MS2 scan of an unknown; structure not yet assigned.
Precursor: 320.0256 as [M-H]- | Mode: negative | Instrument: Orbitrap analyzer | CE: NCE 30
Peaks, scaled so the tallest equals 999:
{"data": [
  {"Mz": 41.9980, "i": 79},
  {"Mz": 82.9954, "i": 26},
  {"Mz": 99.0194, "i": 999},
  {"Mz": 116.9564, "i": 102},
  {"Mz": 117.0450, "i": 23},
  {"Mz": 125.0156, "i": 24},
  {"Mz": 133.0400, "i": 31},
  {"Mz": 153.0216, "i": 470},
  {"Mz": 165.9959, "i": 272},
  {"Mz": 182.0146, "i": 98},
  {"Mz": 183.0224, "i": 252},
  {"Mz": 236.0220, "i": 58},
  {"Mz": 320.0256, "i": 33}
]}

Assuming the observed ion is [M-H]-, M is 320.0256 + 1.0073 = 321.0329 Da.
formula_candidates=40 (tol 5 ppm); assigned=C14H12ClN3O2S; error=-3.1 ppm; rdbe=10
Explained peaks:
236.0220 C10H7ClN3O2-, loss of C4H4S
165.9959 C7H4NO2S-, loss of C7H7ClN2
153.0216 C7H6ClN2-, loss of C7H5NO2S
99.0194 C3H3N2O2-, loss of C11H8ClNS
41.9980 CNO-, loss of C13H11ClN2OS; cyanate
We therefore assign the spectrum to O=C(CNC(=O)c1cccs1)NN=Cc1cccc(Cl)c1, a compound of formula C14H12ClN3O2S.
